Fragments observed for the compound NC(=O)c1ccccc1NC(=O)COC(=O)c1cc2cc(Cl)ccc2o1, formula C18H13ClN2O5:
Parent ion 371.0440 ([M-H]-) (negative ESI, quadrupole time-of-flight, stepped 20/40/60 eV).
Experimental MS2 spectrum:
[371.0446,29] "C18H12ClN2O5-", [194.9855,248] "C9H4ClO3-", [175.0517,73] "C9H7N2O2-", [150.9960,999] "C8H4ClO-"
CCS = 190.1
